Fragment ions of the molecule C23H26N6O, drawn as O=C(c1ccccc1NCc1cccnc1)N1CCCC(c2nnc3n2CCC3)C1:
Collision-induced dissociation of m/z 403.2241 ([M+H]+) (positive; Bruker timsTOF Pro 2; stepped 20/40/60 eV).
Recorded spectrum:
Abundant (over 30%) at m/z 403.2250	211.0874	193.1457.
Less abundant (5 to 30%) at m/z 164.1192	136.0879	132.0456	92.0508.
Low abundance (up to 5%) at m/z 219.1250	183.0924	182.0845	166.0663	124.0876.
CCS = 193.3
